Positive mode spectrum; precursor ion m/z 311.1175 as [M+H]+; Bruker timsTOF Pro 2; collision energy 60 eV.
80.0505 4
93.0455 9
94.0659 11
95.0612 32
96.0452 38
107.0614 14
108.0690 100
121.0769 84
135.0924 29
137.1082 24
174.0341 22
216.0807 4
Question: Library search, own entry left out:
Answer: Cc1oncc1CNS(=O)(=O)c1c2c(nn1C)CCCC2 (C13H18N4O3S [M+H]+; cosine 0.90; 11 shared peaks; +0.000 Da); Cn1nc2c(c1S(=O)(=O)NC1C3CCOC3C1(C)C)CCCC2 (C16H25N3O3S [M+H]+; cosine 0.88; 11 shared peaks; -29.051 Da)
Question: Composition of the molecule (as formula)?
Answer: C13H18N4O3S
Question: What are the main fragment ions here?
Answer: 121.0769 C7H9N2+; 108.0690 C6H8N2+; 96.0452 C5H6NO+
Question: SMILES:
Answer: Cc1ncoc1CNS(=O)(=O)c1c2c(nn1C)CCCC2
